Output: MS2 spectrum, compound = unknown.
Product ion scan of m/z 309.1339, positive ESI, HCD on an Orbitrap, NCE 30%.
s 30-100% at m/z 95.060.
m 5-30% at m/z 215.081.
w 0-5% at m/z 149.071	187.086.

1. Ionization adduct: [M+H]+
2. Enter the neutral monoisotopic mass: 308.1273
3. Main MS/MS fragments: 215.081 C12H11N2O2+; 187.086 C11H11N2O+; 149.071 C8H9N2O+; 95.060 C5H7N2+
4. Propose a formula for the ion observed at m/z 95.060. C5H7N2+
5. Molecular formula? C17H16N4O2
6. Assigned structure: O=C(CCCc1nc(=O)c2ccccc2[nH]1)Nc1ccncc1
